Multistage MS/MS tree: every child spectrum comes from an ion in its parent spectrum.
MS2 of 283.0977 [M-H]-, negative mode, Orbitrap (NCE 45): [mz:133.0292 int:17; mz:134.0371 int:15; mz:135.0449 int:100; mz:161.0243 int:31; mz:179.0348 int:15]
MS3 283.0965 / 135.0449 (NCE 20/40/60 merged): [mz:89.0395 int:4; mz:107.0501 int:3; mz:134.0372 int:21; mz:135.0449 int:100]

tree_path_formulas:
C17H15O4-, minus C9H8O2 gives C8H7O2-
{"formula": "C17H16O4", "name": "Caffeic acid phenethyl ester", "smiles": "O=C(C=Cc1ccc(O)c(O)c1)OCCc1ccccc1"}
